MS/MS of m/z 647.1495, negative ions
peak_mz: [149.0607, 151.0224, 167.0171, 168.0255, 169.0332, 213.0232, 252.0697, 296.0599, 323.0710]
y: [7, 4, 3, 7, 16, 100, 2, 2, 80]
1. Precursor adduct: [2M-H]-
2. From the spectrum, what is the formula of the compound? C14H16N2O5S
3. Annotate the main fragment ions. 323.0710 C14H15N2O5S-; 213.0232 C9H9O4S-; 169.0332 C8H9O2S-
4. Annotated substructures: carboxylic acid, sulfonamide, benzene ring
5. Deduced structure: CCc1ccc(S(=O)(=O)Nc2cnoc2CC)cc1C(=O)O
6. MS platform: Bruker timsTOF Pro 2
7. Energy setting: stepped 20/40/60 eV
8. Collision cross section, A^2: 234.7
